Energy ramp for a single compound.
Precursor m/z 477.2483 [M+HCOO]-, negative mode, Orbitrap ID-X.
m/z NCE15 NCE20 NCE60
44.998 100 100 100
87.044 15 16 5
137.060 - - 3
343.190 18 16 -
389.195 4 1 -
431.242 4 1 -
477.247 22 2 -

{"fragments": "343.190 C21H27O4-; 44.998 CHO2-", "formula": "C25H36O6", "smiles": "CCCC(=O)OC1(C(=O)CO)CCC2C3CCC4=CC(=O)CCC4(C)C3C(O)CC21C", "name": "hydrocortisone butyrate"}
